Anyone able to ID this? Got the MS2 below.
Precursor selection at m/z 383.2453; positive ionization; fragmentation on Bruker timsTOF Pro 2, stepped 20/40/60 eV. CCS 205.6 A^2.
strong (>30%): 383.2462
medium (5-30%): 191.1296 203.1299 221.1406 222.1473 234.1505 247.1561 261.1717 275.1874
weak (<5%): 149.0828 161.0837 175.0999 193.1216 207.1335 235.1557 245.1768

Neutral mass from [M+H]+: 383.2453 - 1.0073 = 382.2380 Da.
Only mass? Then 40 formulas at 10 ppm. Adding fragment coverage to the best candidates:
C19H31FN4O3 0.0 ppm, 96%
C15H30N10S +1.2 ppm, 96%
C22H30N4O2 +3.0 ppm, 96%
C17H31ClN8 +5.2 ppm, 96%
C19H34N4O2S -5.8 ppm, 96%
Peak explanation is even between C22H30N4O2 and C15H30N10S. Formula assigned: C22H30N4O2 (+3.0 ppm, RDBE 10).
My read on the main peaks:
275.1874 C15H23N4O+, loss of C7H8O
261.1717 C14H21N4O+, loss of C8H10O
247.1561 C13H19N4O+, loss of C9H12O
221.1406 C11H17N4O+, loss of C11H14O
203.1299 C11H15N4+, loss of C11H16O2
Bond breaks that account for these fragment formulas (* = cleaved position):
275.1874 *C1CCN(c2cc(N3CCCC(CO)C3)ncn2)CC1
Annotation: C1CC(CO)CN(c2cc(N3CCC(Oc4ccc(C)cc4)CC3)ncn2)C1, C22H30N4O2
